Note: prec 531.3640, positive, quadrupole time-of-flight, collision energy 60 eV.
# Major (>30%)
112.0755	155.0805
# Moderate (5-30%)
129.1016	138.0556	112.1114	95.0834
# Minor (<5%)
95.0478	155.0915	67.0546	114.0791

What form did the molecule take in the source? [2M+H]+
Exact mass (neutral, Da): 265.1790
Which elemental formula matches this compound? C14H23N3O2
Major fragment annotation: 155.0805 C7H11N2O2+, 129.1016 C6H13N2O+, 112.0755 C6H10NO+
Predicted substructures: amide, urea
Give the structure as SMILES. NC(=O)C1CCC(NC(=O)NC2CC3CCCC32)C1
Compound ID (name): rac-(1R,3S)-3-[({bicyclo[3.2.0]heptan-6-yl}carbamoyl)amino]cyclopentane-1-carboxamide
